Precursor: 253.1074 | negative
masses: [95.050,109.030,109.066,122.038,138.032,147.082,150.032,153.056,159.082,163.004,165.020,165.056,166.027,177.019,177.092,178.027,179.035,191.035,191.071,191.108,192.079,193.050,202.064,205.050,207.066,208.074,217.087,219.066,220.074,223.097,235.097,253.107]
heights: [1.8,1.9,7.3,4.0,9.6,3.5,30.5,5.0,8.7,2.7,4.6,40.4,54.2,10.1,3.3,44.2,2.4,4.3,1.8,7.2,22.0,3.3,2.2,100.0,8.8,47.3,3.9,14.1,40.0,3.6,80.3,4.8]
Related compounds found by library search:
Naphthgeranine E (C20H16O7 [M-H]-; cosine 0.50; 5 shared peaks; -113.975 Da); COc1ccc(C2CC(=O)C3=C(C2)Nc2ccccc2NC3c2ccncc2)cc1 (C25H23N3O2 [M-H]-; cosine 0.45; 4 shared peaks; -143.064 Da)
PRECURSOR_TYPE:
[M-H]-
Candidate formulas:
C8H19ClN4O3 (+0.4 ppm), C11H20F2O2S (-2.1 ppm), C14H19FOS (+2.4 ppm), C13H18O5 (-2.9 ppm); 7 CHNOPSFCl formulas within 5 ppm
What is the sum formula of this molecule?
C13H18O5
Candidate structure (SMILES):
C(=O)(CCC)c1c(OC)cc(O)c(CCO)c1O
Structure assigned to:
Phomalone
Where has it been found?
Leptosphaeria etheridgei
Which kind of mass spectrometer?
Orbitrap ID-X
CE:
NCE 45
